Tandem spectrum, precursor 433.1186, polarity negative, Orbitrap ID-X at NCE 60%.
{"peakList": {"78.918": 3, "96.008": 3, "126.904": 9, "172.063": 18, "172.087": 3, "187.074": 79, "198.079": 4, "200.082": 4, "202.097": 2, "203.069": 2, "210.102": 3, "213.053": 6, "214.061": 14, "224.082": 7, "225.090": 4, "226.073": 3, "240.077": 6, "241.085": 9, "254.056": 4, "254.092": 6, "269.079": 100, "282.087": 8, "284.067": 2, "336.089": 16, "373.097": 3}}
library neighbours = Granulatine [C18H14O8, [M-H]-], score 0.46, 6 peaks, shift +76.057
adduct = [M-H]-
formula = C19H22N4O6S
groups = lactam; methoxy; sulfonamide; benzene ring; morpholine; pyrazole
smiles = COc1ccc(-c2c(C)nn3c2NC(=O)CCC3=O)cc1S(=O)(=O)N1CCOCC1
name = 3-[4-METHOXY-3-(MORPHOLINE-4-SULFONYL)PHENYL]-2-METHYL-4H,5H,6H,7H,8H-PYRAZOLO[1,5-A][1,3]DIAZEPINE-5,8-DIONE
